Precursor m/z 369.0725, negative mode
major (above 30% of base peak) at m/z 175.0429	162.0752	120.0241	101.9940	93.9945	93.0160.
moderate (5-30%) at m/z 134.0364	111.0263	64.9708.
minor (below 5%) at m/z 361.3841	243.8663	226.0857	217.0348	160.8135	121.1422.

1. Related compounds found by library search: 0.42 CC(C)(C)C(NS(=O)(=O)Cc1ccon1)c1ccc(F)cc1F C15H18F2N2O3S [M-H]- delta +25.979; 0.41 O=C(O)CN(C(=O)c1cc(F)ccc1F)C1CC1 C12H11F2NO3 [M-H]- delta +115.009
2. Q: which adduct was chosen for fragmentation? [M-H]-
3. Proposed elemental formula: C16H16F2N2O4S
4. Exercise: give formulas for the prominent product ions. 134.0364 C8H6O2-; 120.0241 C7H3FN-; 64.9708 HO2S-
5. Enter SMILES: CNS(=O)(=O)c1cc(C(=O)N(Cc2ccc(F)cc2F)C2CC2)co1
6. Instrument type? Bruker timsTOF Pro 2
7. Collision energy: 60 eV
8. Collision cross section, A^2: 188.4
